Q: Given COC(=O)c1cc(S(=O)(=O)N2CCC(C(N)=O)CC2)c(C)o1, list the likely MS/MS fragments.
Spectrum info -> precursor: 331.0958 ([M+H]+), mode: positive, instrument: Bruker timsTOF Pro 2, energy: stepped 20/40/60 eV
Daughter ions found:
over 30%	155.034	203.002 [C7H7O5S+]	232.028 [C8H10NO5S+]	286.075 [C12H16NO5S+]	314.070 [C13H16NO6S+]
5 to 30%	82.065 [C5H8N+]	83.049 [C5H7O+]	84.081 [C5H10N+]	111.092 [C6H11N2+]	139.039 [C7H7O3+]	191.049 [C6H11N2O3S+]	204.999	288.069	331.097 [C13H19N2O6S+]
up to 5%	68.026 [C4H4O+]	127.040 [C6H7O3+]
Collision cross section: 172.8
